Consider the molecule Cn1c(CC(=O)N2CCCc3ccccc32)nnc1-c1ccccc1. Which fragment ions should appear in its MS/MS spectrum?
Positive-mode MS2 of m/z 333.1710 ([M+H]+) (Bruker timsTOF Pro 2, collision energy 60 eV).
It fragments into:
77.0391 11
82.0294 10
104.0505 13
106.0660 7
117.0580 8
118.0658 91
132.0455 19
132.0814 15
160.0766 6
172.0876 100
200.0828 65
